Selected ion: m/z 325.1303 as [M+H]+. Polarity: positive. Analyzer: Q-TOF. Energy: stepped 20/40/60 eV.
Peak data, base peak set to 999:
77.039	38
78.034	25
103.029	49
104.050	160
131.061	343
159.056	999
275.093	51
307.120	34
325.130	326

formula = C17H16N4O3
smiles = COC(=O)Nc1ccc(NC(=O)c2cn3c(C)cccc3n2)cc1
